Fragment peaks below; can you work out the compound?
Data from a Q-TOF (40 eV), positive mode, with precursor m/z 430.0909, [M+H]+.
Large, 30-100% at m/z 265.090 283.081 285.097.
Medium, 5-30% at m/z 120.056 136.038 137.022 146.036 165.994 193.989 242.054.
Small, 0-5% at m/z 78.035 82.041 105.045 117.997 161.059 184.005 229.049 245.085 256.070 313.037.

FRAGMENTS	285.097 C12H12F3N4O+; 283.081 C12H10F3N4O+; 265.090 C12H11F2N4O+; 256.070 C11H9F3N3O+; 242.054 C10H7F3N3O+
FORMULA	C15H14F3N7O3S
GROUPS	sulfonamide; pyridine; pyrrolidine; trifluoromethyl
SMILES	Cn1nncc1S(=O)(=O)N1CCC(c2nc(-c3cccnc3)no2)(C(F)(F)F)C1
